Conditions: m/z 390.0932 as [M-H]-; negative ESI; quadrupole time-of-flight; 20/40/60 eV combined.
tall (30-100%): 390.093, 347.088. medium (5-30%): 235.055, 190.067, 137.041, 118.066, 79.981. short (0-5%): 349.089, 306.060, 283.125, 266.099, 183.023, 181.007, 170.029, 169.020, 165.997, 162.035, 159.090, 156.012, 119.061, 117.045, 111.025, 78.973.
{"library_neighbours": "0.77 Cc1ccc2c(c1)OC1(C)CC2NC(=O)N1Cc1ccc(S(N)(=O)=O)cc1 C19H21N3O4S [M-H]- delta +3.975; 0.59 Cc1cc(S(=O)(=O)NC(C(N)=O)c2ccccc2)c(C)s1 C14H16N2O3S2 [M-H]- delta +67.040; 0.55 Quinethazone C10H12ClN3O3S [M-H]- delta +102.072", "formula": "C18H18FN3O4S", "smiles": "CC12CC(NC(=O)N1Cc1ccc(S(N)(=O)=O)cc1)c1cc(F)ccc1O2"}
